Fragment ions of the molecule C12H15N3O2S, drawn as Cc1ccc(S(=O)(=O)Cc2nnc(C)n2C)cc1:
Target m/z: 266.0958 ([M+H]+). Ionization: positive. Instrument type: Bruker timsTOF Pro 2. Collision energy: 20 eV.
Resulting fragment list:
MEDIUM [5-30%]: m/z 110.0719, 126.0666, 128.0822, 139.0219
STRONG [30-100%]: m/z 111.0797, 266.0965
CCS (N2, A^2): 158.2
